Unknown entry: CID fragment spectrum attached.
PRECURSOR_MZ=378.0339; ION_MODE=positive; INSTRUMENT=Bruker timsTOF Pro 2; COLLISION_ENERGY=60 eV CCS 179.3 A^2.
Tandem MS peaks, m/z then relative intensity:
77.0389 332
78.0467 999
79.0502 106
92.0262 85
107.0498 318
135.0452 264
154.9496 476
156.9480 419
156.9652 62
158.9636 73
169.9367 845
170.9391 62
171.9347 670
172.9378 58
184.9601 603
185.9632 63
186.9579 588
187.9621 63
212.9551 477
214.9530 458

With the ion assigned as [M+H]+, the free molecule has mass 378.0339 - 1.0073 = 377.0266.
The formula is C17H16BrNO4 (+0.9 ppm, RDBE 10).
Assigned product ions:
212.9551 C8H6BrO2+, loss of C9H11NO2
184.9601 C7H6BrO+, loss of C10H11NO3
169.9367 C6H3BrO+, loss of C11H14NO3
154.9496 C6H4Br+, loss of C11H13NO4
135.0452 C8H7O2+, loss of C9H10BrNO2; methylenedioxybenzyl or methoxybenzoyl
107.0498 C7H7O+, loss of C10H10BrNO3
92.0262 C6H4O+, loss of C11H13BrNO3
78.0467 C6H6+, loss of C11H11BrNO4
77.0389 C6H5+, loss of C11H12BrNO4; phenyl
Here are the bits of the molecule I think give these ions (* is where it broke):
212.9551 *C(=O)c1cc(OC)ccc1Br
184.9601 *c1cc(OC)ccc1Br
169.9367 *Oc1ccc(Br)c(*)c1
154.9496 *c1ccc(Br)c(*)c1
Answer: C17H16BrNO4, COc1ccc(Br)c(C(=O)Nc2ccc3c(c2)OCCCO3)c1
